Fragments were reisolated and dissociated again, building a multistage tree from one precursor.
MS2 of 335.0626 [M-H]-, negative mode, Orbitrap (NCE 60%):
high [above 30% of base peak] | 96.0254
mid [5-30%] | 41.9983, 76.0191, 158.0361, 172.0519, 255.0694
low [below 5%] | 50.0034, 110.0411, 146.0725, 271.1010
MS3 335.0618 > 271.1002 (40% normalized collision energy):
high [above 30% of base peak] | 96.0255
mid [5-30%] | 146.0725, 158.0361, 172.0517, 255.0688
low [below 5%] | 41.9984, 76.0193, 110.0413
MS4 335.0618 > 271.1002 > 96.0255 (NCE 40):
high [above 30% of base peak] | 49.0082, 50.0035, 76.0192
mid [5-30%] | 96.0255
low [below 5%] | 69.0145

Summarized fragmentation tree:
C14H12FN4O3S- -(O2S)-> C14H12FN4O- -(C9H9N3O)-> C5H3FN-
Q: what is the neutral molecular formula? C14H13FN4O3S
Deduced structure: CN1c2ccc(NC(=O)c3cncc(F)c3)cc2N(C)S1(=O)=O
